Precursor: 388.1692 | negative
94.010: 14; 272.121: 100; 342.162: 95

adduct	[M+HCOO]-
candidate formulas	C16H23F2N3O3 (+0.7 ppm), C10H25N5O8 (+2.0 ppm), C19H25N3OS (-2.4 ppm), C14H28F2NO4P (-4.1 ppm), C15H28ClF2NO3 (-4.6 ppm); 44 CHNOPSFCl formulas within 10 ppm
formula	C16H23F2N3O3
fragments	342.162 C16H22F2N3O3-, 272.121 C12H16F2N3O2-
name	2,2-difluoro-2-(1-hydroxycyclobutyl)-1-{4-[1-(2-hydroxyethyl)-1H-pyrazol-5-yl]piperidin-1-yl}ethan-1-one
smiles	O=C(N1CCC(c2ccnn2CCO)CC1)C(F)(F)C1(O)CCC1
instrument	Bruker timsTOF Pro 2
collision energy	20 eV
ccs	197.5
